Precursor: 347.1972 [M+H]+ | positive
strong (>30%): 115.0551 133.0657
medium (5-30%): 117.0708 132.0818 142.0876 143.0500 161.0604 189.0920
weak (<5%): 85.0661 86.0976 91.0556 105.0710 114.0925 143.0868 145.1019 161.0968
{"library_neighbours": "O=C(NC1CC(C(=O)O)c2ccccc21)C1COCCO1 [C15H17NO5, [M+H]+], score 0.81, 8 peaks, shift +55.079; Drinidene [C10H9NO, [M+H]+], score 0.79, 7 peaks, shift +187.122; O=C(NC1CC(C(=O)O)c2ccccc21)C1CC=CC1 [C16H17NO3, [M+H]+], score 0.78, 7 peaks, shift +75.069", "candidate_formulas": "C19H32ClFS (+0.6 ppm), C14H29F3N2O2S (-0.8 ppm), C19H26N2O4 (+1.9 ppm), C17H31O5P (-2.9 ppm); 38 CHNOPSFCl formulas within 10 ppm", "formula": "C19H26N2O4", "precursor_ion": "C19H27N2O4+", "smiles": "CCOC(=O)C1(NC(=O)CNC(=O)C(C)CC)CCc2ccccc21", "name": "ethyl 1-[2-(2-methylbutanamido)acetamido]-2,3-dihydro-1H-indene-1-carboxylate", "instrument": "Bruker timsTOF Pro 2", "collision_energy": "40 eV", "ccs": "263.9"}
